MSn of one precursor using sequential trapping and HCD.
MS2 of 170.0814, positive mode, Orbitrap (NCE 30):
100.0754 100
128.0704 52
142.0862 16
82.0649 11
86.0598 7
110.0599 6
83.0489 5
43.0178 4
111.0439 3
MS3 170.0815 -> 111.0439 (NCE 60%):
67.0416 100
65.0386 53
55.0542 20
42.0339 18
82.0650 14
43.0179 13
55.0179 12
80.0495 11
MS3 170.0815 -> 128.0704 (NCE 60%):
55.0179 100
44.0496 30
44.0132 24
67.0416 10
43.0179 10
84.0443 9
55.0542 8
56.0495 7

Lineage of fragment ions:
C8H12NO3+ -(C2H5NO)-> C6H7O2+
C8H12NO3+ -(C2H2O)-> C6H10NO2+
Question: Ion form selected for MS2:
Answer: [M+H-H2O]+
Question: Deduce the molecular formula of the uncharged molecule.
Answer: C8H13NO4
Question: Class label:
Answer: Medium-chain keto acids and derivatives
Question: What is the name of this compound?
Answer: Alaremycin 2
Question: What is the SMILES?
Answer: CC(=O)NC(C)C(=O)CCC(=O)O
